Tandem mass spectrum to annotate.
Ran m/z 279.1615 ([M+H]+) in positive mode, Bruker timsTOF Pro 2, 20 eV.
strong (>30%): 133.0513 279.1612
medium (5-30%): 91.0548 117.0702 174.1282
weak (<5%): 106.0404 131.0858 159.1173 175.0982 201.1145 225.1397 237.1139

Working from [M+H]+: M = 279.1615 - 1.0073 = 278.1542 Da.
Q: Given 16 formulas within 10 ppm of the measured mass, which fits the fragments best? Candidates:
C14H19FN4O -0.2 ppm, 97%
C16H23ClN2 -2.7 ppm, 31%
C17H18N4 +3.9 ppm, 100%
C7H16F2N10 +5.3 ppm, 34%
C14H22N4S -8.2 ppm, 97%
Formula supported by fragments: C17H18N4, +3.9 ppm, RDBE 11.
Interpretation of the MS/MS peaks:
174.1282 C12H16N+, loss of C5H3N3
159.1173 C12H15+, loss of C5H4N4
133.0513 C6H5N4+, loss of C11H14
131.0858 C10H11+, loss of C7H8N4
117.0702 C9H9+, loss of C8H10N4
91.0548 C7H7+, loss of C10H12N4; benzyl/tropylium
Final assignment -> 5-(2-methyl-4-phenylpiperidin-1-yl)pyrazine-2-carbonitrile, C17H18N4, c1(C2CCN(c3cnc(C#N)cn3)C(C)C2)ccccc1
